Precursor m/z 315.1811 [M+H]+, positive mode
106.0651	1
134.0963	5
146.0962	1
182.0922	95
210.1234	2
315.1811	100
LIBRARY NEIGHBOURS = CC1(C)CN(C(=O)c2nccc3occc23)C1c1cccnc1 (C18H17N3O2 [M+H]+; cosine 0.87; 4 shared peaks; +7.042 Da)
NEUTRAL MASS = 314.1743
FORMULA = C17H22N4O2
SMILES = COCc1nc(OC)cc(N2CC(C)(C)C2c2cccnc2)n1
INSTRUMENT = Orbitrap ID-X
COLLISION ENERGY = NCE 20
